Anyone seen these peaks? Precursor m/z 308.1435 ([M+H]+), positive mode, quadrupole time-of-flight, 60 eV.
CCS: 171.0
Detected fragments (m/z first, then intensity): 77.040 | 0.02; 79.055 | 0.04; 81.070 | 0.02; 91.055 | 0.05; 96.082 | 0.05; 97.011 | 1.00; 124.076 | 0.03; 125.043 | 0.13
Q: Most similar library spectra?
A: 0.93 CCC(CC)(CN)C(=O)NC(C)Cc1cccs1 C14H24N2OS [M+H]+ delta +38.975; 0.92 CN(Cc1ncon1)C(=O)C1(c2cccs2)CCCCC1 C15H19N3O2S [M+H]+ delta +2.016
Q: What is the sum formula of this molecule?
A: C15H21N3O2S
Q: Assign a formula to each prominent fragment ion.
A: 125.043 C7H9S+; 97.011 C5H5S+; 96.082 C6H10N+; 79.055 C6H7+
Q: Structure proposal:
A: CCC(NC(=O)NC1CC(=O)N(C2CC2)C1)c1cccs1
